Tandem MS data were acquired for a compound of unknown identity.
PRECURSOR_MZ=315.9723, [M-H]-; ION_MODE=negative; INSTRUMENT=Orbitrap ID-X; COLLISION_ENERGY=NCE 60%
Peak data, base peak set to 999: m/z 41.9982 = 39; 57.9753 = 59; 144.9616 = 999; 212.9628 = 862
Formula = C11H9Cl2N3O2S
Smiles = O(C)Cc1nnc(NC(=O)c2c(Cl)cccc2Cl)s1
